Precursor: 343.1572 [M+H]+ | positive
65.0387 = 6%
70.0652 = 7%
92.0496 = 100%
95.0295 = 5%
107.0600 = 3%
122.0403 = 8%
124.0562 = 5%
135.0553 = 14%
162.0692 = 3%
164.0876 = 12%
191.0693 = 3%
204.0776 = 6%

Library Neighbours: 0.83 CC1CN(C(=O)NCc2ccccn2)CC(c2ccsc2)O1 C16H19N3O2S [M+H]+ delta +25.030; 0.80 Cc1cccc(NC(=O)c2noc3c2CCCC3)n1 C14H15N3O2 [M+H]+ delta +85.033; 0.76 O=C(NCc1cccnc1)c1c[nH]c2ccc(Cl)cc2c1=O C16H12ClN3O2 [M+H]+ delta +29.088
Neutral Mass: 342.1492
Candidate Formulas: C15H28F2O2S2 (+0.1 ppm), C18H19FN4O2 (+2.1 ppm), C13H19F5N4O (+5.9 ppm); 57 CHNOPSFCl formulas within 10 ppm
Formula: C18H19FN4O2
Precursor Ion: C18H20FN4O2+
Fragments: 204.0776 C10H10N3O2+; 164.0876 C10H11FN+; 135.0553 C7H7N2O+; 124.0562 C7H7FN+; 122.0403 C7H5FN+; 92.0496 C6H6N+; 70.0652 C4H8N+; 65.0387 C5H5+
Smiles: C1(NC(=O)NCc2ccccn2)CCCN(c2cccc(F)c2)C1=O
Instrument: Bruker timsTOF Pro 2
Collision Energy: 60 eV
Ccs: 173.0
